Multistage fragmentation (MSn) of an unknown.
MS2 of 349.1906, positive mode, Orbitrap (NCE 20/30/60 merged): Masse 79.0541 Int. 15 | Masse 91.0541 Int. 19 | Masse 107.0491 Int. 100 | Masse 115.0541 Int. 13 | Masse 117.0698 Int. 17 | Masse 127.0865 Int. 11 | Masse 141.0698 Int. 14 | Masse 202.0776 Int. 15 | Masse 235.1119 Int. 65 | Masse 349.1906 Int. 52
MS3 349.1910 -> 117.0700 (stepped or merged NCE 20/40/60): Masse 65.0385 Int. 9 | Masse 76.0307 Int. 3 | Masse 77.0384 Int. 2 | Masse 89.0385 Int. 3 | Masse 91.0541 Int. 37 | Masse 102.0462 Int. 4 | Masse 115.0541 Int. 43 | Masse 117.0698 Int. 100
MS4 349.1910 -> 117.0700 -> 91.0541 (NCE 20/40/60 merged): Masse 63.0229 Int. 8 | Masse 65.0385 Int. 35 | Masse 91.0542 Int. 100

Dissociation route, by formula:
C22H25N2O2+ -(C13H16N2O2)-> C9H9+ -(C2H2)-> C7H7+
- Precursor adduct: [M+H]+
- Best-fit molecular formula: C22H24N2O2
- Predicted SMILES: CN(CCC=C1c2ccccc2COc2ccccc21)C1CCNC1=O
